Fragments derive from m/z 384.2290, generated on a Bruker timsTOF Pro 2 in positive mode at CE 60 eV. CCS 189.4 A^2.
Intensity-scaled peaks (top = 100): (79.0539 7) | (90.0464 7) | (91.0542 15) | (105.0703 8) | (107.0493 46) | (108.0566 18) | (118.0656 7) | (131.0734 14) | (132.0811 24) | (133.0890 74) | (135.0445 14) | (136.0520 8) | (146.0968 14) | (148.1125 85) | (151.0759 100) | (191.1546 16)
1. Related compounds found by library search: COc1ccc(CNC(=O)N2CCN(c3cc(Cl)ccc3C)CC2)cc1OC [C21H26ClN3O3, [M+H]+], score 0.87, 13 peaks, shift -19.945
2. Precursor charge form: [M+H]+
3. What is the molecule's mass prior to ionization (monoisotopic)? 383.2209
4. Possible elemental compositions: C19H30FN3O4 (-0.8 ppm), C22H29N3O3 (+2.2 ppm), C21H34ClNO3 (-2.6 ppm), C20H31F2N3S (+2.7 ppm), C14H30FN5O6 (+9.7 ppm); 48 CHNOPSFCl formulas within 10 ppm
5. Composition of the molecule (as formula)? C22H29N3O3
6. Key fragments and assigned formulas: 151.0759 C9H11O2+, 148.1125 C10H14N+, 133.0890 C9H11N+
7. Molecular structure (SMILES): COc1ccc(CNC(=O)N2CCN(c3cccc(C)c3C)CC2)cc1OC
